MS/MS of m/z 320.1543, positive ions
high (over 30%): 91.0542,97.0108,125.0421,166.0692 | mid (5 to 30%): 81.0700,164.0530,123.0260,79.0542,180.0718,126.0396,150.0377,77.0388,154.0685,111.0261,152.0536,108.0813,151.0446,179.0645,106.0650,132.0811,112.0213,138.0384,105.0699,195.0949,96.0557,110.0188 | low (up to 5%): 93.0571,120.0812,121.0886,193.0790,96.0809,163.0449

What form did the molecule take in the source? [M+H]+
Which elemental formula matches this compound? C15H21N5OS
Substructures: amide, thiazole
Predicted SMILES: Cc1nc2c(s1)CCCC2CN(C)C(=O)C(C)n1cncn1
Which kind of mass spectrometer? Bruker timsTOF Pro 2
Which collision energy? 60 eV
Collision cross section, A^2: 168.1
